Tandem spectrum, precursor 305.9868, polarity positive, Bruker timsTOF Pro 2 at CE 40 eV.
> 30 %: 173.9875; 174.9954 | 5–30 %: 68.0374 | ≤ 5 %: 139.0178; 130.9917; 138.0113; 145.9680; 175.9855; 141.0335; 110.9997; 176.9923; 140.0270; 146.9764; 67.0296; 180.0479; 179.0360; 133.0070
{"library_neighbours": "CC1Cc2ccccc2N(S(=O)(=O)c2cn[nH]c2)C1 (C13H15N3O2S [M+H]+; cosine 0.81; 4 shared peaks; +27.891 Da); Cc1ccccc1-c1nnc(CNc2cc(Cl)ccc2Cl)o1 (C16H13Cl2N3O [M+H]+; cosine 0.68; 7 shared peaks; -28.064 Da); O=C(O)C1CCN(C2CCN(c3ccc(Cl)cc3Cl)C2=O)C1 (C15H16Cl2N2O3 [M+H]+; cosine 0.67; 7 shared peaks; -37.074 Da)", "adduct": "[M+H]+", "candidate_formulas": "C10H9Cl2N3O2S (+0.9 ppm), C15H6Cl2FNO (-5.0 ppm), C7H2F3N7S2 (+9.8 ppm); 52 CHNOPSFCl formulas within 10 ppm", "formula": "C10H9Cl2N3O2S", "fragments": "173.9875 C7H6Cl2N+, 145.9680 C6H4Cl2+, 130.9917 C3H3N2O2S+, 68.0374 C3H4N2+", "smiles": "CN(c1cc(Cl)cc(Cl)c1)S(=O)(=O)c1cn[nH]c1"}
